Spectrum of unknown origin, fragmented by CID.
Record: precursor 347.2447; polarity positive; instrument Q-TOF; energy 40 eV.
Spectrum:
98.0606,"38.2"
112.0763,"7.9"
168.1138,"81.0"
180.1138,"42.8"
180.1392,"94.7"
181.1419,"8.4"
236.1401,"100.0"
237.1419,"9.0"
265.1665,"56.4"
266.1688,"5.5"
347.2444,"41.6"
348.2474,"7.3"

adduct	[M+H]+
formula	C19H30N4O2
smiles	C1CCCCC1N1CCC(C(=O)N2CCC(c3nc(C)no3)CC2)C1
